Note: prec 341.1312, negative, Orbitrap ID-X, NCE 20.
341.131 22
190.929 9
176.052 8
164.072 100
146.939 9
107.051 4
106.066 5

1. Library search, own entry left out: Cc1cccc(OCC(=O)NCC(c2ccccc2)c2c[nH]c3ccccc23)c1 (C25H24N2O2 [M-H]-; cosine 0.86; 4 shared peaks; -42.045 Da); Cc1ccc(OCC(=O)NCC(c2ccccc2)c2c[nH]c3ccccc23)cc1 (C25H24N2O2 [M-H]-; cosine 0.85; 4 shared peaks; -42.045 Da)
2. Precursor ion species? [M-H]-
3. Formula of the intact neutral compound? C19H19FN2O3
4. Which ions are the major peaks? 176.052 C10H7FNO-, 164.072 C9H10NO2-, 107.051 C7H7O-, 106.066 C7H8N-
5. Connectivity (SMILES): Cc1ccccc1OCC(=O)NC1CC(=O)N(c2ccc(F)cc2)C1
